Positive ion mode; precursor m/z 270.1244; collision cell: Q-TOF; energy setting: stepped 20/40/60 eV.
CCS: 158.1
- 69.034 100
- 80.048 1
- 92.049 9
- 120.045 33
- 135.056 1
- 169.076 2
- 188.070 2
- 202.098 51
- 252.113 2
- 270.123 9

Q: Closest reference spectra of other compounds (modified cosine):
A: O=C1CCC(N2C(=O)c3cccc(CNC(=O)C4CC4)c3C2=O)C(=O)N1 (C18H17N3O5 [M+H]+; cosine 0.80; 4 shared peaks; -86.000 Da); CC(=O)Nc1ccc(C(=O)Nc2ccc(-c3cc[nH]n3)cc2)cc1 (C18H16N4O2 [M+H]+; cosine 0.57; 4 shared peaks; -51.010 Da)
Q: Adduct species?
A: [M+H]+
Q: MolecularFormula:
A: C15H15N3O2
Q: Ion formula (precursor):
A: C15H16N3O2+
Q: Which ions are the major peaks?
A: 202.098 C11H12N3O+, 120.045 C7H6NO+, 92.049 C6H6N+, 69.034 C4H5O+
Q: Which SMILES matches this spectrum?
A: O=C(Nc1ccccc1-c1nc(C2CC2)no1)C1CC1
